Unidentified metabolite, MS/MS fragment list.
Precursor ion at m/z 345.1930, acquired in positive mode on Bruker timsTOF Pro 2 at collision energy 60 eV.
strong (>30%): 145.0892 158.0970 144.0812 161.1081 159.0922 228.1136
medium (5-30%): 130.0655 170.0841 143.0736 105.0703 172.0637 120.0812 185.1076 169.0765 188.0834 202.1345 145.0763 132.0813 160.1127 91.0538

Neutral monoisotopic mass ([M+H]+): 345.1930 - 1.0073 = 344.1857 Da
10 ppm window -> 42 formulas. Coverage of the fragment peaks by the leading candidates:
C18H24N4O3 +2.6 ppm, 98%
C11H21FN10O2 +7.0 ppm, 95%
C23H24N2O -9.1 ppm, 88%
Candidate C18H24N4O3 preferred (+2.6 ppm, RDBE 9); candidates such as C11H21FN10O2 achieve the same coverage only with more heteroatom kinds.
Candidate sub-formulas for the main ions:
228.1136 C13H14N3O+, loss of C5H11NO2
202.1345 C12H16N3+, loss of C6H9NO3
185.1076 C12H13N2+, loss of C6H12N2O3
170.0841 C11H10N2+, loss of C7H15N2O3
169.0765 C11H9N2+, loss of C7H16N2O3
105.0703 C8H9+, loss of C10H16N4O3
91.0538 C7H7+, loss of C11H18N4O3
Conclusion: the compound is Cc1cc(C)cc(-n2nc(NC(=O)NC3(CO)CCOC3)cc2C)c1, formula C18H24N4O3.
